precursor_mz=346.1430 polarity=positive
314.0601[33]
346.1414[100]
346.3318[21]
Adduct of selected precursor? [M+NH4]+
Formulas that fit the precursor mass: C14H20N2O5S (-0.4 ppm), C17H16F4O2 (+1.6 ppm), C14H26ClFOS2 (-1.8 ppm), C9H15F3N6O4 (-4.6 ppm); 34 CHNOPSFCl formulas within 5 ppm
MolecularFormula: C14H20N2O5S
Instrument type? Orbitrap ID-X
Energy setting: 30% (normalized)
